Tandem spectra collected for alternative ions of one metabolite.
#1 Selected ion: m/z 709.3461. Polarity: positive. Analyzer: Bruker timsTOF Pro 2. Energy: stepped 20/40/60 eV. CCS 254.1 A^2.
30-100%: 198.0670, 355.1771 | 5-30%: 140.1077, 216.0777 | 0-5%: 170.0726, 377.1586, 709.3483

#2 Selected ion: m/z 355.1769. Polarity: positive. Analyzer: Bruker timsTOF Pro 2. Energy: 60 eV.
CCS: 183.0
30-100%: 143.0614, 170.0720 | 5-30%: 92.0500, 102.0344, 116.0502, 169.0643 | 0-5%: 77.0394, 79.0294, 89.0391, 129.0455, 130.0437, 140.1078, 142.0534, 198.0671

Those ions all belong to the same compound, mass 354.1694 from 709.3461 as [2M+H]+, 354.1696 from 355.1769 as [M+H]+.
Q: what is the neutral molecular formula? C19H22N4O3. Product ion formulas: from the [M+H]+ precursor, 170.0720 C10H8N3+, 169.0643 C12H9O+, 143.0614 C9H7N2+, 116.0502 C8H6N+, 92.0500 C6H6N+. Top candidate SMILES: O=C(O)CCC1CCCCN1C(=O)c1cccc(Nc2cnccn2)c1.
